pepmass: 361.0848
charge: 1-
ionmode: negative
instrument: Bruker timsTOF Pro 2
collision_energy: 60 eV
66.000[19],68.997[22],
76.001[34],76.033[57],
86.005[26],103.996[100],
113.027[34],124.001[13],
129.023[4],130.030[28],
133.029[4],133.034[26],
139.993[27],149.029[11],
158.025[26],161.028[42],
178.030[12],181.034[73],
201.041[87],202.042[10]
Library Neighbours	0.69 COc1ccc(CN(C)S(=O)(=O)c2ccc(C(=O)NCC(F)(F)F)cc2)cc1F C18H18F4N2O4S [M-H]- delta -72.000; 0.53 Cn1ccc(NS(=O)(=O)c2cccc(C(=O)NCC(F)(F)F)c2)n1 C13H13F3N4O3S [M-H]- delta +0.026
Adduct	[M-H]-
Neutral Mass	362.0912
Formula	C15H17F3N2O3S
Name	4-[cyclopropyl(prop-2-en-1-yl)sulfamoyl]-N-(2,2,2-trifluoroethyl)benzamide
Smiles	C=CCN(C1CC1)S(=O)(=O)c1ccc(C(=O)NCC(F)(F)F)cc1
